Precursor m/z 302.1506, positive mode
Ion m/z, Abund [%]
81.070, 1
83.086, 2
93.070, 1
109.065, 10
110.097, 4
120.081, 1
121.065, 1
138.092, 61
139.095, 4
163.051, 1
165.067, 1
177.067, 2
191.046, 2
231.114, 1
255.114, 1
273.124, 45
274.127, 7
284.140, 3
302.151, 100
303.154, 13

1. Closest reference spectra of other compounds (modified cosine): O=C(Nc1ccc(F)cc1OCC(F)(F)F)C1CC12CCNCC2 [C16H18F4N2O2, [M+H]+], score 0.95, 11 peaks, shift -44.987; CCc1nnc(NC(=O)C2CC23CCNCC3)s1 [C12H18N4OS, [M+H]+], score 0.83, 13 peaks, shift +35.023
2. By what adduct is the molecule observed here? [M+H]+
3. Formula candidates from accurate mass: C16H19N3O3 (+2.3 ppm), C14H24NO4P (-3.2 ppm), C16H19F4N (-6.8 ppm), C11H25FNO5P (-7.0 ppm); 30 CHNOPSFCl formulas within 10 ppm
4. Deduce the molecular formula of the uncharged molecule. C16H19N3O3
5. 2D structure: O=C1COc2cc(NC(=O)C3CC34CCNCC4)ccc2N1
6. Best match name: N-(3-oxo-3,4-dihydro-2H-1,4-benzoxazin-7-yl)-6-azaspiro[2.5]octane-1-carboxamide
7. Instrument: Bruker timsTOF Pro 2
8. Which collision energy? 20 eV
9. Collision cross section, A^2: 179.3
